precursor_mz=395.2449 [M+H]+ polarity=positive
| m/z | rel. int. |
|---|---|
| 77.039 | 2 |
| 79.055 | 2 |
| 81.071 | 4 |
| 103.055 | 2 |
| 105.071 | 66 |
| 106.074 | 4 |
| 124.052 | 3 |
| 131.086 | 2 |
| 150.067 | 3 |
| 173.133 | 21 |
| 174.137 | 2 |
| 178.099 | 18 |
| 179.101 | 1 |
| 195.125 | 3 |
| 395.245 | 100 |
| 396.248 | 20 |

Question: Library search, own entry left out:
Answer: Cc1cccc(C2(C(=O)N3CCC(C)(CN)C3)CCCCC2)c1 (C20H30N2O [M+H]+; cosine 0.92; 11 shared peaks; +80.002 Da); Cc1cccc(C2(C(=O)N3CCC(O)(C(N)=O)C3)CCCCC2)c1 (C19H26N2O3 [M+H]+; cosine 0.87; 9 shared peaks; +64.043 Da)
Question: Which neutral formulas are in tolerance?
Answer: C23H30N4O2 (+1.9 ppm), C19H35FO7 (+2.4 ppm), C18H31ClN8 (+4.1 ppm), C16H35N4O5P (+7.9 ppm); 45 CHNOPSFCl formulas within 10 ppm
Question: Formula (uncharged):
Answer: C23H30N4O2
Question: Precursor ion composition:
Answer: C23H31N4O2+
Question: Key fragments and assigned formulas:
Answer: 178.099 C9H12N3O+; 173.133 C13H17+; 105.071 C8H9+
Question: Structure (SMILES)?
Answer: Cc1cccc(C2(C(=O)NC3CCCN(c4ncc[nH]c4=O)C3)CCCCC2)c1
Question: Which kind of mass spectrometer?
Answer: Bruker timsTOF Pro 2
Question: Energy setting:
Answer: stepped 20/40/60 eV
Question: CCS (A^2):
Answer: 195.7
